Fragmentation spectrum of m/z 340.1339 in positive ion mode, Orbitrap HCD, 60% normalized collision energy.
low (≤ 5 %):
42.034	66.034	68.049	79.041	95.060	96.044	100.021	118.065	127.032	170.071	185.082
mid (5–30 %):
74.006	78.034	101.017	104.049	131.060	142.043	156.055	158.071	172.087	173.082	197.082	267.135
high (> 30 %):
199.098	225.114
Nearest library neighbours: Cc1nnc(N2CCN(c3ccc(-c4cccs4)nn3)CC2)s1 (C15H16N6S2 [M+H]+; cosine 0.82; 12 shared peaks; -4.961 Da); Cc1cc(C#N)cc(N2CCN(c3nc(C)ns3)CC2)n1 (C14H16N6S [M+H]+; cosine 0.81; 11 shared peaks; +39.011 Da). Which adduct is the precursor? [M+H]+. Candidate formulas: C16H17N7S (0.0 ppm), C20H18FNO3 (-1.3 ppm), C11H20F2N5O3P (-1.6 ppm), C23H17NO2 (+2.0 ppm), C13H23F2N3OS2 (+4.6 ppm); 29 CHNOPSFCl formulas within 5 ppm. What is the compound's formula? C16H17N7S. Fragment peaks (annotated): 225.114 C13H13N4+; 199.098 C11H11N4+; 197.082 C11H9N4+; 173.082 C9H9N4+; 156.055 C9H6N3+; 142.043 C5H8N3S+; 101.017 C3H5N2S+; 78.034 C5H4N+. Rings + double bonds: 12. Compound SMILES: c1(N2CCN(c3nc(C)ns3)CC2)ccc(-c2cccnc2)nn1.
